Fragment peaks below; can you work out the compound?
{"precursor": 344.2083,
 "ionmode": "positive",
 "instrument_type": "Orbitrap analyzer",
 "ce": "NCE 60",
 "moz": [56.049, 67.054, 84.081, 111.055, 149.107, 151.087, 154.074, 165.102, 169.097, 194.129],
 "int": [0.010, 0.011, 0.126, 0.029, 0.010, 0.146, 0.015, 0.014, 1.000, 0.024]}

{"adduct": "[M+H]+", "formula": "C18H25N5O2", "smiles": "Cc1ccc(OCC2CCN(C(=O)c3cc(C(C)(C)C)[nH]n3)C2)nn1"}
